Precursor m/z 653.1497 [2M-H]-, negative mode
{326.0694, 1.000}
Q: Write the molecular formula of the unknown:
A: C14H17NO6S
Q: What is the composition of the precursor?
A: C28H33N2O12S2-
Q: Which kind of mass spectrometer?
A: Bruker timsTOF Pro 2
Q: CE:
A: 20 eV
Q: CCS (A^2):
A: 231.7
